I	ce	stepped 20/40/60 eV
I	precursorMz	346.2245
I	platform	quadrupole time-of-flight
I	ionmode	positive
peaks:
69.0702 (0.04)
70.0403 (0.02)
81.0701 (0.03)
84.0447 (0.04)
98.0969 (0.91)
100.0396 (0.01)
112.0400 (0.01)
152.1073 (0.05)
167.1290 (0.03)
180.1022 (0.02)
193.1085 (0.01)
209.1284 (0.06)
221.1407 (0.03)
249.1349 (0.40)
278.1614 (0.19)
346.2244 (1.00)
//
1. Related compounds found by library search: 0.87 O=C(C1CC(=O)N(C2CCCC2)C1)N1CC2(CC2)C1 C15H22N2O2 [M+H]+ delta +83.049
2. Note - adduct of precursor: [M+H]+
3. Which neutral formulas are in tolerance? C18H27N5O2 (+2.2 ppm), C16H32N3O3P (-2.6 ppm), C23H27N3 (-9.5 ppm); 19 CHNOPSFCl formulas within 10 ppm
4. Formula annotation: C18H27N5O2
5. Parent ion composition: C18H28N5O2+
6. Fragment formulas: 278.1614 C13H20N5O2+; 249.1349 C12H17N4O2+; 98.0969 C6H12N+
7. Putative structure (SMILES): C1CN(C(=O)C2CC(=O)N(C3CCCC3)C2)CCC1Cn1cncn1
